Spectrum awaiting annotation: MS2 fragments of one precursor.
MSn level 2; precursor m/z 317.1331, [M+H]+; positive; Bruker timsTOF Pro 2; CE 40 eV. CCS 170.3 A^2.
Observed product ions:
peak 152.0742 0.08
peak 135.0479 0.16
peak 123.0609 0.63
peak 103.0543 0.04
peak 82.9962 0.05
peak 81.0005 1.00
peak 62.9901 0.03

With [M+H]+ as the ion type, we get M = 317.1331 - 1.0073 = 316.1258.
Accurate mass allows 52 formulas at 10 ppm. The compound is C14H21FN2O3S (+0.4 ppm, 5 rings plus double bonds).
The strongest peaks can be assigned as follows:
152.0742 C5H14NO2S+, loss of C9H8FNO
135.0479 C5H11O2S+, loss of C9H11FN2O
123.0609 C8H8F+, loss of C6H14N2O3S
103.0543 C8H7+, loss of C6H15FN2O3S
81.0005 CH5O2S+, loss of C13H17FN2O
62.9901 CH3OS+, loss of C13H19FN2O2
Likely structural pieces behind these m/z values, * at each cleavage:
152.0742 *NC(C)CCS(C)(=O)=O
135.0479 *C(C)CCS(C)(=O)=O
123.0609 *Cc1ccc(C)c(F)c1
103.0543 *Cc1ccc(C)c(*)c1
Identified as 1-[(3-fluoro-4-methylphenyl)methyl]-3-(4-methanesulfonylbutan-2-yl)urea (C14H21FN2O3S); SMILES: Cc1ccc(CNC(=O)NC(C)CCS(C)(=O)=O)cc1F
WARNING: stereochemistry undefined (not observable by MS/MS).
